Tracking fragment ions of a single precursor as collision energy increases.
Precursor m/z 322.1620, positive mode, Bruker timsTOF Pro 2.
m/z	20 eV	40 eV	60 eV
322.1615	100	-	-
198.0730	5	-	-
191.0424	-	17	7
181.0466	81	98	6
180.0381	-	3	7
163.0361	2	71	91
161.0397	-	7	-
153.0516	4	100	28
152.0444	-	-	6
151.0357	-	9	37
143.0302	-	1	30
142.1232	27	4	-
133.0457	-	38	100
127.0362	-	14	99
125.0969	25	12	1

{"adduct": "[M+H]+", "fragments": "181.0466 C10H7F2O+, 163.0361 C10H5F2+, 153.0516 C9H7F2+, 151.0357 C9H5F2+, 142.1232 C8H16NO+, 127.0362 C7H5F2+, 125.0969 C8H13O+", "formula": "C18H21F2NO2", "smiles": "C(=O)(NC1C2CCOC2C1(C)C)C1CC1c1ccc(F)cc1F"}
